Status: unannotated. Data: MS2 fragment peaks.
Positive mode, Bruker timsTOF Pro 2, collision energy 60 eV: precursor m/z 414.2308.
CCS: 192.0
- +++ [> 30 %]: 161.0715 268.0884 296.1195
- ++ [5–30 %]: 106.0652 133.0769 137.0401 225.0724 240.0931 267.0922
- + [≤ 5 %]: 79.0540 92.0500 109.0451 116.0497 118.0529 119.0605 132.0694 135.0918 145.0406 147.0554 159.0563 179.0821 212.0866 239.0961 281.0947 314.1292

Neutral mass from [M+H]+: 414.2308 - 1.0073 = 413.2235 Da.
Accurate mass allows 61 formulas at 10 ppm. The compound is C22H28FN5O2 (+2.0 ppm, 11 rings plus double bonds).
Assigned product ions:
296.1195 C17H15FN3O+, loss of C5H14N2O
268.0884 C15H11FN3O+, loss of C7H18N2O
240.0931 C14H11FN3+, loss of C8H18N2O2
161.0715 C9H9N2O+, loss of C13H20FN3O
137.0401 C8H6FO+, loss of C14H23N5O
119.0605 C7H7N2+, loss of C15H22FN3O2
106.0652 C7H8N+, loss of C15H21FN4O2
Observed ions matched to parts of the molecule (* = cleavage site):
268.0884 *c1ccc(C(=O)NCC2CCn3ncc(*)c3C2)c(F)c1
161.0715 *CC1CCn2ncc(C(*)=O)c2C1
137.0401 *C(=O)c1ccc(C)cc1F
119.0605 *c1cnn2c1CC(*)CC2
Structure: Cc1ccc(C(=O)NCC2CCn3ncc(C(=O)N4CCN(C)CC4)c3C2)c(F)c1 (C22H28FN5O2).
